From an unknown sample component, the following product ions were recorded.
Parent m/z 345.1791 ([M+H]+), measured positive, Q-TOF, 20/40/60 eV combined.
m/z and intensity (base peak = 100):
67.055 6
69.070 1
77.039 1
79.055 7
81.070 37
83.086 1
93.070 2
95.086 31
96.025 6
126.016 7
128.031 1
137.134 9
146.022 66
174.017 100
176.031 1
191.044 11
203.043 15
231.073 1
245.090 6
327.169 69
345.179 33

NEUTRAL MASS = 344.1712
PRECURSOR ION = C17H24F3N2O2+
FRAGMENTS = 327.169 C17H22F3N2O+; 174.017 C7H3F3NO+; 146.022 C6H3F3N+; 95.086 C7H11+; 81.070 C6H9+
NEUTRAL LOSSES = H2O (water) to 327.169
FORMULA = C17H23F3N2O2
RDBE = 6
GROUPS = amide, alcohol, pyridine, trifluoromethyl
SMILES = C(NC(=O)c1ccc(C(F)(F)F)nc1)C(CO)CC1CCCCC1
NAME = N-[2-(cyclohexylmethyl)-3-hydroxypropyl]-6-(trifluoromethyl)pyridine-3-carboxamide
